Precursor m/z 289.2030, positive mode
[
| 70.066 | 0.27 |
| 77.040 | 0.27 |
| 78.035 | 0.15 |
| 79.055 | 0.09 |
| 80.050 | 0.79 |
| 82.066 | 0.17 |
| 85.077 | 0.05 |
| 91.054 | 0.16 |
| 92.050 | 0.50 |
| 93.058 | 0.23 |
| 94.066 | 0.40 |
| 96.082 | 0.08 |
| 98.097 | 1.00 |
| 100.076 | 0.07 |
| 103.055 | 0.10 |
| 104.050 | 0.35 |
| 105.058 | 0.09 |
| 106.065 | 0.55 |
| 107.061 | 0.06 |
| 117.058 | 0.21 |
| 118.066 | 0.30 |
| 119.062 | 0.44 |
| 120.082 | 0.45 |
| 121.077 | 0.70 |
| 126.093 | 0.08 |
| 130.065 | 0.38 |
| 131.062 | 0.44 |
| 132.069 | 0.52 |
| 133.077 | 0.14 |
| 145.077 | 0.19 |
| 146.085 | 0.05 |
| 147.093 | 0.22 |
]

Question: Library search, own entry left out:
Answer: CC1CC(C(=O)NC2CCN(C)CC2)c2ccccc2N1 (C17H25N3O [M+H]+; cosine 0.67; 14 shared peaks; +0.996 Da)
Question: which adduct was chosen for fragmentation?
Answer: [M+H]+
Question: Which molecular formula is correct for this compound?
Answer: C16H24N4O
Question: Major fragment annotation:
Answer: 121.077 C7H9N2+, 98.097 C6H12N+, 80.050 C5H6N+
Question: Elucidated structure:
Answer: CC1NCCCC1C(=O)N1CCNCC1c1cccnc1
Question: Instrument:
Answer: Bruker timsTOF Pro 2
Question: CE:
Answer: 60 eV
Question: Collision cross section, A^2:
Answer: 170.2
